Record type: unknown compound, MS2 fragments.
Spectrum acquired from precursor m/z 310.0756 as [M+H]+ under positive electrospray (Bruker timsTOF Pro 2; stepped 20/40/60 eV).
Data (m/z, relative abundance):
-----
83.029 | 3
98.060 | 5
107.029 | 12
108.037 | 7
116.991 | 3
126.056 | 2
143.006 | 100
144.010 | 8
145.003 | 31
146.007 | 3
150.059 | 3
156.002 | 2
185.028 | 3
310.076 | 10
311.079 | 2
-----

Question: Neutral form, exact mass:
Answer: 309.0680
Question: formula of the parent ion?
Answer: C14H14ClFN3O2+
Question: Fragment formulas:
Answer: 143.006 C7H5ClF+, 108.037 C7H5F+, 107.029 C7H4F+, 98.060 C5H8NO+
Question: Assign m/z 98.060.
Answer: C5H8NO+
Question: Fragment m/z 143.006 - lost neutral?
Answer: C7H9N3O2
Question: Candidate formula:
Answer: C14H13ClFN3O2
Question: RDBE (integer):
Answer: 9
Question: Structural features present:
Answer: lactam, benzene ring, aryl fluoride, aryl chloride
Question: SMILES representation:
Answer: CC1(c2nc(Cc3ccc(F)cc3Cl)no2)CCNC1=O
